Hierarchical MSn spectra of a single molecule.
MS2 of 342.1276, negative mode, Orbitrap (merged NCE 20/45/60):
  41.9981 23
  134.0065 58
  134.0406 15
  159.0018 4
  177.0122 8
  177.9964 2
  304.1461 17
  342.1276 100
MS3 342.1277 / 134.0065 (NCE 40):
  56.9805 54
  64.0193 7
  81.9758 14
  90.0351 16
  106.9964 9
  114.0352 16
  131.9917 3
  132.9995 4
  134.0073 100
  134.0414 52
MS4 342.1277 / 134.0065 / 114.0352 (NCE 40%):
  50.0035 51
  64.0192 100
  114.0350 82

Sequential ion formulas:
C18H20N3O2S-, minus C11H16N2O2 gives C7H4NS-
Fragmented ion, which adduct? [M-H]-. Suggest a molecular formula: C18H21N3O2S. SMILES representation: O=C(NC1CC(=O)N(C2CCCCC2)C1)c1cnc2ccsc2c1.
